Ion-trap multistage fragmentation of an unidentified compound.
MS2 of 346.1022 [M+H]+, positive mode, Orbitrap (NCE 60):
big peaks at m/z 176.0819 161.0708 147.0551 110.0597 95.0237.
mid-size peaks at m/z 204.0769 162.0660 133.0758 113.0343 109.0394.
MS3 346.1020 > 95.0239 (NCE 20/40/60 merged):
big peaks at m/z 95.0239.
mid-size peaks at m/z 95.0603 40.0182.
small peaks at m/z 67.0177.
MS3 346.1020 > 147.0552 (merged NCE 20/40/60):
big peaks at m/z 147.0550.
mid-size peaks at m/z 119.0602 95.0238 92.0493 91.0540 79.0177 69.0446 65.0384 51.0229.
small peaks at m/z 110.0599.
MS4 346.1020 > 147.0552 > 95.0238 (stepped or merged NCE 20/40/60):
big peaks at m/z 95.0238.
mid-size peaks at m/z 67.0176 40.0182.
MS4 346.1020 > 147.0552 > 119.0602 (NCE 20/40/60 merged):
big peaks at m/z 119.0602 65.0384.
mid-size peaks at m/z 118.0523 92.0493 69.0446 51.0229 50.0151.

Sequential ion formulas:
C17H17FN3O2S+ -(C9H10FNOS)-> C8H7N2O+ -(C4H4)-> C4H3N2O+
C17H17FN3O2S+ -(C9H10FNOS)-> C8H7N2O+ -(CO)-> C7H7N2+
Formula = C17H16FN3O2S
Smiles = Cn1nccc1-c1ccc(CNC(=O)CSc2ccc(F)cc2)o1
